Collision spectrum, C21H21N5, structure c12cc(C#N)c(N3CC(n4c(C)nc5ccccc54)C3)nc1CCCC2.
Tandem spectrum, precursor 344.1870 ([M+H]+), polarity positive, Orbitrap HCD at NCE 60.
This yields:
Ion m/z: 212.1182, 184.0869, 181.0760, 175.0865, 157.0758, 142.0525, 140.0493, 130.0649
I: 31, 49, 18, 100, 76, 19, 13, 24
ann: C13H14N3+, C11H10N3+, C12H9N2+, -, C10H9N2+, C9H6N2+, C10H6N+, C9H8N+
